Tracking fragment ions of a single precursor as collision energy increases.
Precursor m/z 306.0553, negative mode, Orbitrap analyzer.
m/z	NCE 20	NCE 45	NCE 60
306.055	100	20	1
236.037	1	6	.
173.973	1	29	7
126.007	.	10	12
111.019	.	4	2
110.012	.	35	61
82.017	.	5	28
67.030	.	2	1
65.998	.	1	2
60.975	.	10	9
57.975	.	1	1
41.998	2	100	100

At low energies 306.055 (C13H12N3O4S-) dominates the spectrum; 41.998 (CNO-) does so at high energies.
- Anyone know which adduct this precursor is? [M-H]-
- Top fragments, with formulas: 173.973 C4H2N2O4S-, 110.012 C4H2N2O2-, 82.017 C3H2N2O-, 41.998 CNO-
- Formula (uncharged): C13H13N3O4S
- In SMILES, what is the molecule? O=c1[nH]cc(S(=O)(=O)N2CCc3ccccc3C2)c(=O)[nH]1
